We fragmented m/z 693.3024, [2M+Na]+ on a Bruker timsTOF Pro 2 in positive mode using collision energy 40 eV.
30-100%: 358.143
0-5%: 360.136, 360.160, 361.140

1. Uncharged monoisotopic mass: 335.1555
2. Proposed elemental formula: C18H25NO3S
